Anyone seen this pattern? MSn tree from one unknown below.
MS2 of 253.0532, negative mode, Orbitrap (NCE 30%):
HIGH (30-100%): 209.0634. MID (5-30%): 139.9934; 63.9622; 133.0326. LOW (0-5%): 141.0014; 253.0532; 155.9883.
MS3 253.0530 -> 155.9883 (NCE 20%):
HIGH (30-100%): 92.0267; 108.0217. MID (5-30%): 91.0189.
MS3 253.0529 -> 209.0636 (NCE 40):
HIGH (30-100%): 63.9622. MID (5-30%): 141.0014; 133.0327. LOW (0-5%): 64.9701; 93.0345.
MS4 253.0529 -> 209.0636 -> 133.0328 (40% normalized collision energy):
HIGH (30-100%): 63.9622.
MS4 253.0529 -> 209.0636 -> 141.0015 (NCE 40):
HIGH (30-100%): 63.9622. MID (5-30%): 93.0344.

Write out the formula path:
C12H13O4S- -(C6H9O)-> C6H4O3S-
C12H13O4S- -(CO2)-> C11H13O2S- -(C6H4)-> C5H9O2S-
C12H13O4S- -(CO2)-> C11H13O2S- -(C5H8)-> C6H5O2S-
{"adduct": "[M-H]-", "formula": "C12H14O4S", "name": "4-(cyclopentanesulfonyl)benzoic acid", "smiles": "O=C(O)c1ccc(S(=O)(=O)C2CCCC2)cc1"}
